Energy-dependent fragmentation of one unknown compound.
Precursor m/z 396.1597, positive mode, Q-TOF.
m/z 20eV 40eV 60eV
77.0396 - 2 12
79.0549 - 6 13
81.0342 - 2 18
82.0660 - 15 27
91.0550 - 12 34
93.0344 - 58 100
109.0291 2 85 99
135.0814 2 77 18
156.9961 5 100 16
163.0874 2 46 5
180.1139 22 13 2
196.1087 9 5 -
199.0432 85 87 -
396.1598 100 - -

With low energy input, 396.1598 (C18H26N3O5S+) is the prominent product ion; with high energy input, 93.0344 (C6H5O+) is.
Q: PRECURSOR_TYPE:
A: [M+H]+
Q: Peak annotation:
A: 199.0432 C9H11O3S+; 180.1139 C9H14N3O+; 163.0874 C9H11N2O+; 156.9961 C6H5O3S+; 135.0814 C9H11O+; 109.0291 C6H5O2+; 93.0344 C6H5O+; 91.0550 C7H7+
Q: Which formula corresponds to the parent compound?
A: C18H25N3O5S
Q: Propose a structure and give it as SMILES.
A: CCCOc1ccc(S(=O)(=O)N2CCC(C3(C)NC(=O)NC3=O)CC2)cc1
Q: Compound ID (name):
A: 5-methyl-5-[1-(4-propoxybenzenesulfonyl)piperidin-4-yl]imidazolidine-2,4-dione
